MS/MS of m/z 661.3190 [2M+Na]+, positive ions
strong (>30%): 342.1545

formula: C15H21N5O3
instrument: Bruker timsTOF Pro 2
collision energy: 20 eV
ccs: 257.3
